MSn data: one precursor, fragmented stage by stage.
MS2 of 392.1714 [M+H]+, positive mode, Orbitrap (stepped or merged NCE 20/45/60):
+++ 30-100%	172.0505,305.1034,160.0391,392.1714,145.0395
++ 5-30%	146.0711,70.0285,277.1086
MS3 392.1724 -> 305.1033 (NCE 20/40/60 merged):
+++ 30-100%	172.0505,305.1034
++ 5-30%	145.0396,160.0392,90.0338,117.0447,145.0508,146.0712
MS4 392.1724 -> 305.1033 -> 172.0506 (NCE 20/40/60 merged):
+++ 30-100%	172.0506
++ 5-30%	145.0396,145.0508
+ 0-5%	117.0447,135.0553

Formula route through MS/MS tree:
C21H22N5O3+ -(C4H9NO)-> C17H13N4O2+ -(C8H7NO)-> C9H6N3O+
Which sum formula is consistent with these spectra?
C21H21N5O3
What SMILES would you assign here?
Cc1c(NC(=O)c2ccc(-n3cnnc3)cc2)cccc1C(=O)N1CCOCC1
